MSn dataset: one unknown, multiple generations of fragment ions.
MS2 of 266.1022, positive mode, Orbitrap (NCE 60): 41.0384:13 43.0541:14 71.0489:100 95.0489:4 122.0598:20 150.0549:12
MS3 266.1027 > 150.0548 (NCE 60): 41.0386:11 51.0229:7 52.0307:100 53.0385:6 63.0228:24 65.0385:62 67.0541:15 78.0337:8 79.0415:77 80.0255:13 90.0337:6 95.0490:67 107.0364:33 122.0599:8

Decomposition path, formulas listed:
C13H16NO5+ -(C5H8O3)-> C8H8NO2+
Ion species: [M+H]+. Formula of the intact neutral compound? C13H15NO5. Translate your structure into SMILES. COc1ccc(NC(=O)C2CCCO2)c(C(=O)O)c1. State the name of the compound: 5-methoxy-2-[(2S)-oxolane-2-amido]benzoic acid.
